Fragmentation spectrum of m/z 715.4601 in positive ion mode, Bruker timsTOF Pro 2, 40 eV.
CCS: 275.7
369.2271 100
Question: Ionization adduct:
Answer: [2M+Na]+
Question: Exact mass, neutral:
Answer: 346.2369
Question: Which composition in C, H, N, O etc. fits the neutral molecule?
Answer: C19H30N4O2
Question: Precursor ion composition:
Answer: C38H60N8NaO4+
Question: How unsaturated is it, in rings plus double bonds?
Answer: 7
